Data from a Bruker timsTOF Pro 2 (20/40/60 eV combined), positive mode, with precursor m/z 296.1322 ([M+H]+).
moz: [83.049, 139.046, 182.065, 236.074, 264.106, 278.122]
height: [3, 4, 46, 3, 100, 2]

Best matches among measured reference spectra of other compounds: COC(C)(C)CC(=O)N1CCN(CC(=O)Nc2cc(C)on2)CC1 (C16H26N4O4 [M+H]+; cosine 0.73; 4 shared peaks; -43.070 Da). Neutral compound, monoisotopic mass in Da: 295.1242. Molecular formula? C15H21NO3S. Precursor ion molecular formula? C15H22NO3S+. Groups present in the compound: ester, amide, methoxy, thiophene. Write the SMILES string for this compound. COC(=O)c1cc(C(C)(C)C)sc1NC(=O)C1CCC1. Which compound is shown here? methyl 5-tert-butyl-2-cyclobutaneamidothiophene-3-carboxylate.
